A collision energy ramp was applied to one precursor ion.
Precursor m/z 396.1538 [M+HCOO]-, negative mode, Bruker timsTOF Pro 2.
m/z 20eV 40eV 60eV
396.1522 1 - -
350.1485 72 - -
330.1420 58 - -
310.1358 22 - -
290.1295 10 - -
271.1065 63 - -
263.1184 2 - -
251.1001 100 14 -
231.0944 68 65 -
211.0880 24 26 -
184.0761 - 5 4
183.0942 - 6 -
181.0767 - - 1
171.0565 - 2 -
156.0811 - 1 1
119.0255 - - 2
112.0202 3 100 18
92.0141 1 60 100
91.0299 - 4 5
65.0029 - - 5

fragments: 350.1485 C18H19F3N3O-; 330.1420 C18H18F2N3O-; 310.1358 C18H17FN3O-; 271.1065 C13H14F3N2O-; 251.1001 C13H13F2N2O-; 231.0944 C13H12FN2O-
formula: C18H20F3N3O
smiles: O=C(NCc1ccc[nH]1)C1CN(Cc2ccccc2)CC1C(F)(F)F
